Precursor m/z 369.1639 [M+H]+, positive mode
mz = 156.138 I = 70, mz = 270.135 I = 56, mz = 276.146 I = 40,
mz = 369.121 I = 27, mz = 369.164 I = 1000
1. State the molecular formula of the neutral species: C16H19F3N6O
2. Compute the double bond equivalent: 9
3. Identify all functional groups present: amide; piperidine; pyrazole; trifluoromethyl
4. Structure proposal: Cn1nccc1-c1ccc(N2CCC(C(=O)NCC(F)(F)F)CC2)nn1
5. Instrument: Orbitrap ID-X
6. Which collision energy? NCE 20
